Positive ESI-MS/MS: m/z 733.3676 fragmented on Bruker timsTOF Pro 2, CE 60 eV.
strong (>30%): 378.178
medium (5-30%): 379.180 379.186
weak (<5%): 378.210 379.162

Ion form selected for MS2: [2M+Na]+
Which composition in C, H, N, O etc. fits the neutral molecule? C20H25N3O3
Which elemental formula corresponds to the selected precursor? C40H50N6NaO6+
